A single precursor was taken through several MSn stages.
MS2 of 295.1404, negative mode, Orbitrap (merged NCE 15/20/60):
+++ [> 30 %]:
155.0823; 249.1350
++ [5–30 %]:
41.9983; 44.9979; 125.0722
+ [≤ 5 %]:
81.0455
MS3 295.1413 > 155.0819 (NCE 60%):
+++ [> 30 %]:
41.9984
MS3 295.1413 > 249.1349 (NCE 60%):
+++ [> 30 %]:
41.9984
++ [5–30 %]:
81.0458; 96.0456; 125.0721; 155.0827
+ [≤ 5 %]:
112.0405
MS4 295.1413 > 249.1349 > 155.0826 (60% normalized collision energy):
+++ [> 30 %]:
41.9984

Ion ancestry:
C13H19N4O4- -(C6H8N2O2)-> C7H11N2O2-
C13H19N4O4- -(CH2O2)-> C12H17N4O2- -(C5H6N2)-> C7H11N2O2-
Adduct	[M+HCOO]-
Formula	C12H18N4O2
Smiles	Cc1[nH]cnc1CNC(=O)C12CNCC1COC2
